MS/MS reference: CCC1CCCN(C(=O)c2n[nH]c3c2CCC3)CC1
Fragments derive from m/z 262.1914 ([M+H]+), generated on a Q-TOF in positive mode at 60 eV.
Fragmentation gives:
**BIG PEAKS (30-100%)** 77.038 [C6H5+] 135.056 [C7H7N2O+]
**MID-SIZE PEAKS (5-30%)** 80.049 [C5H6N+]
**SMALL PEAKS (0-5%)** 67.042 [C4H5N+] 79.029 [C4H3N2+]
CCS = 162.1
